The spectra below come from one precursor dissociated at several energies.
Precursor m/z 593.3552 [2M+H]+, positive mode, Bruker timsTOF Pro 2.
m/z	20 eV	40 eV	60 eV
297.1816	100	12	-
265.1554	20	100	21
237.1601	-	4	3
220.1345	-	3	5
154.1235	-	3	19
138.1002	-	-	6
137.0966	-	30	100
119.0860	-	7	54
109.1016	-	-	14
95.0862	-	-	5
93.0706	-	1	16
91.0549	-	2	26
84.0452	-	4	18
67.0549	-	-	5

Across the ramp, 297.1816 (C15H25N2O4+) is the base peak at the low end and 137.0966 (C9H13O+) at the high end.
What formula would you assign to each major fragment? 297.1816 C15H25N2O4+; 265.1554 C14H21N2O3+; 154.1235 C9H16NO+; 137.0966 C9H13O+; 119.0860 C9H11+; 109.1016 C8H13+; 93.0706 C7H9+; 91.0549 C7H7+. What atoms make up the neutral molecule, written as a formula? C15H24N2O4. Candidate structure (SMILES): COC(=O)CCC1NC(=O)C(CC2CCCC2)CNC1=O. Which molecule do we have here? methyl 3-[(2R)-6-(cyclopentylmethyl)-3,7-dioxo-1,4-diazepan-2-yl]propanoate.
